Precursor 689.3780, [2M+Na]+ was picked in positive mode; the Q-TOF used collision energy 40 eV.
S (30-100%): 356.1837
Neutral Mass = 333.1940
Formula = C19H27NO4
Fragments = 356.1837 C19H27NNaO4+
